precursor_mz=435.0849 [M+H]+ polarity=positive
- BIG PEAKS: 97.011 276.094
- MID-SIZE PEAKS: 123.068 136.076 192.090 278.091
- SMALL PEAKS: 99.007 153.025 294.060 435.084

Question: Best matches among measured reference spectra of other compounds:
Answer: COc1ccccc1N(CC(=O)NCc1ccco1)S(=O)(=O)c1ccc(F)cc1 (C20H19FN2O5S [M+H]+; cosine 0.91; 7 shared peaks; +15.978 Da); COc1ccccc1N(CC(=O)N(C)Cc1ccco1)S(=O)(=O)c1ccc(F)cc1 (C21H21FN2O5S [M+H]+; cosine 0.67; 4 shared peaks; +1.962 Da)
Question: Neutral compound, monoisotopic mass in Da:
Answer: 434.0770
Question: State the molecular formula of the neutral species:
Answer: C20H19FN2O4S2
Question: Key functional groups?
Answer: amide, methoxy, aniline nitrogen, sulfonamide, benzene ring, thiophene, aryl fluoride
Question: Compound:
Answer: 2-[N-(2-methoxyphenyl)-4-fluorobenzenesulfonamido]-N-[(thiophen-2-yl)methyl]acetamide
Question: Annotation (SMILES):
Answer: COc1ccccc1N(CC(=O)NCc1cccs1)S(=O)(=O)c1ccc(F)cc1
Question: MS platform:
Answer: Bruker timsTOF Pro 2
Question: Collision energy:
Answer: 20 eV
Question: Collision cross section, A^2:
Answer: 196.0
